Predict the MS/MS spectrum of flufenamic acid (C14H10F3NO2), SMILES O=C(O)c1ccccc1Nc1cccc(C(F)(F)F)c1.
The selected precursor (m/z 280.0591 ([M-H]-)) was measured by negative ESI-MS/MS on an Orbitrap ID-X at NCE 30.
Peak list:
176.050 (2), 216.062 (7), 234.053 (2), 236.068 (100), 280.058 (4)
